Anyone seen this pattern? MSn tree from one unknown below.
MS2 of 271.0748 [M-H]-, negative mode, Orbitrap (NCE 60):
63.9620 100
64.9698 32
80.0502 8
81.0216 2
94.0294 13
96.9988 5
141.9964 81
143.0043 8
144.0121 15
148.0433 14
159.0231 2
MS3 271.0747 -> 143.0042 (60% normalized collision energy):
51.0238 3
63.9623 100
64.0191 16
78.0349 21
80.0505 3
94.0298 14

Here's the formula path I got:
C11H15N2O4S- -(C6H10NO2)-> C5H5NO2S-
- Which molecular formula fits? C11H16N2O4S
- Candidate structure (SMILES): Cn1cc(S(=O)(=O)N2CCCCC2)cc1C(=O)O
